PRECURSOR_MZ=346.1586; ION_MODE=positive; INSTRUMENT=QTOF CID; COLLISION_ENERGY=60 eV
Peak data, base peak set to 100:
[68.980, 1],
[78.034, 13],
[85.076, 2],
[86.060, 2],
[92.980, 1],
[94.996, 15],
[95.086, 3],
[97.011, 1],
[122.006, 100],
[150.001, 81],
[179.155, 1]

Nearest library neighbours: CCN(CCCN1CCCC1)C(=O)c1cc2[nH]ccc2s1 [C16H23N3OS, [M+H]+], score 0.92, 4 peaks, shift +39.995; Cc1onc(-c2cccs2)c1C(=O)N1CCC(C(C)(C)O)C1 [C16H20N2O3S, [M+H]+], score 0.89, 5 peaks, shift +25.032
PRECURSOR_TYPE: [M+H]+
Neutral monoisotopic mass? 345.1511
Formula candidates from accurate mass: C18H23N3O2S (+0.7 ppm), C18H20F5N (-0.8 ppm), C12H29Cl2N5S (-2.2 ppm); 57 CHNOPSFCl formulas within 10 ppm
Best-fit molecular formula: C18H23N3O2S
Which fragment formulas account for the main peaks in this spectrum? 150.001 C7H4NOS+; 122.006 C6H4NS+; 78.034 C5H4N+
Write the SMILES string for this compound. CC(=O)N1CCN(C(=O)c2cc3[nH]ccc3s2)CC12CCCCC2
